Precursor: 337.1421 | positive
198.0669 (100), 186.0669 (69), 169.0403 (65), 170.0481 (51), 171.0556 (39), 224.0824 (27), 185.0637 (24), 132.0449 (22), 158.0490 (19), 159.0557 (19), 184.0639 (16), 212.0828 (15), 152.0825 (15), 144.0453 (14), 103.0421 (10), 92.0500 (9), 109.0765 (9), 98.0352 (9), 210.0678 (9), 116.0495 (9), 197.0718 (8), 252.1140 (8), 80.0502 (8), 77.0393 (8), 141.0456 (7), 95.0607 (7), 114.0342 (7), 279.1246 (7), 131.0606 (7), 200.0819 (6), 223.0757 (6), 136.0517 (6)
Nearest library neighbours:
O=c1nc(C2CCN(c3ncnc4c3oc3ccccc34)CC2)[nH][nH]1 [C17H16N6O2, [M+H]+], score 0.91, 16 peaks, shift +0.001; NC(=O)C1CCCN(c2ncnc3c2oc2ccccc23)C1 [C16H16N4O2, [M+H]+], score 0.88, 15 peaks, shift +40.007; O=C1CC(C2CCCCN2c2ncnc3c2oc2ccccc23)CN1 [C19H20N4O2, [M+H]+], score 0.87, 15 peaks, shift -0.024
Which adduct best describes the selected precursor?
[M+H]+
Possible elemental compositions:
C19H19F3O2 (+3.3 ppm), C17H16N6O2 (+4.0 ppm), C12H22FN4O4P (-4.3 ppm), C14H20N6O2S (-6.0 ppm); 62 CHNOPSFCl formulas within 10 ppm
Give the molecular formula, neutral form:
C17H16N6O2
Peak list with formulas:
198.0669 C11H8N3O+, 186.0669 C10H8N3O+, 169.0403 C10H5N2O+
SMILES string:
O=c1nc(C2CCCN(c3ncnc4c3oc3ccccc34)C2)[nH][nH]1
Instrument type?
Bruker timsTOF Pro 2
Which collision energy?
60 eV
